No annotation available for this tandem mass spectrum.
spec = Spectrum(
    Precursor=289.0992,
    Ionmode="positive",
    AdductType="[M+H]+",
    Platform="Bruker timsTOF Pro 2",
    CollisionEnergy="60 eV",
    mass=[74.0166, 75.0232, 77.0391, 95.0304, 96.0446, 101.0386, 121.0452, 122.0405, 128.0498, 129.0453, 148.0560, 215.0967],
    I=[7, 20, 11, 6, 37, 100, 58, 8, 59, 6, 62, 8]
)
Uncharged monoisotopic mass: 288.0910. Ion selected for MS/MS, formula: C15H14FN2O3+. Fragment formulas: 121.0452 C8H6F+; 101.0386 C8H5+; 75.0232 C6H3+. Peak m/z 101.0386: C8H5+. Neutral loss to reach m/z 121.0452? C7H8N2O3. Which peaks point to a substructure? 77.0391 = phenyl. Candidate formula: C15H13FN2O3. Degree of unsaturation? 10. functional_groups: carboxylic acid, benzene ring, pyrimidine, aryl fluoride. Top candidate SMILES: Cc1nc(C=Cc2cccc(F)c2)[nH]c(=O)c1CC(=O)O.
